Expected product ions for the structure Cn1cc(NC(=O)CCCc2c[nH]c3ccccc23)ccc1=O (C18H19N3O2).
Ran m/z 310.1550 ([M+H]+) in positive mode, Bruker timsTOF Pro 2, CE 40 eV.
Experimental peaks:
strong (>30%): 125.0718 130.0658 144.0813 186.0922
medium (5-30%): 110.0484 117.0578 123.0564 143.0739 158.0969 161.0711 168.0818 179.0822 193.0978
weak (<5%): 80.0500 84.0445 97.0763 107.0606 124.0637 151.0514 167.0743
